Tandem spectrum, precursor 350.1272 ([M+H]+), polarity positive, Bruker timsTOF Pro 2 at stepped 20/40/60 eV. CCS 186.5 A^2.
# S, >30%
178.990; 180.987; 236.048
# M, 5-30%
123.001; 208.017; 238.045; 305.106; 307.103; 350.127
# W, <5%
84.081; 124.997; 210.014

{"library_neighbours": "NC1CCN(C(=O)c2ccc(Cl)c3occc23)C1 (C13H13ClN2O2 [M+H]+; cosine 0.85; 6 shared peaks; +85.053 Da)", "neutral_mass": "349.1193", "formula": "C17H20ClN3O3", "fragments": "305.106 C16H18ClN2O2+, 236.048 C12H11ClNO2+, 208.017 C10H7ClNO2+, 178.990 C9H4ClO2+, 123.001 C7H4Cl+", "groups": "amide, tertiary amine, benzene ring, pyrrolidine, furan, aryl chloride", "smiles": "NC(=O)C1CCCN1CCCNC(=O)c1cc2cc(Cl)ccc2o1"}
